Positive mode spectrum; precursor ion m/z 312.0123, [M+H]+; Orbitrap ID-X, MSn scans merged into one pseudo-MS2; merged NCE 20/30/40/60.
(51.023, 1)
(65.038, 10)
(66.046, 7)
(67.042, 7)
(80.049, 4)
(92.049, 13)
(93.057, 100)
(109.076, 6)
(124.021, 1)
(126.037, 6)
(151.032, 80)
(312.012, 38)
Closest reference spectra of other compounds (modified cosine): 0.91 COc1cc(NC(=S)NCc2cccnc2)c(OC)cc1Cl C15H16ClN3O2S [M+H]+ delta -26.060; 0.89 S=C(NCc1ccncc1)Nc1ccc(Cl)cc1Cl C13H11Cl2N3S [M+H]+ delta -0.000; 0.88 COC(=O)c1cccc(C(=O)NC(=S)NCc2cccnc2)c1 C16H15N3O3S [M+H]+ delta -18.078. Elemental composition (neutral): C13H11Cl2N3S. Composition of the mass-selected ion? C13H12Cl2N3S+. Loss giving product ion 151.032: C6H5Cl2N. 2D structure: Clc1ccc(NC(S)=NCc2cccnc2)cc1Cl.
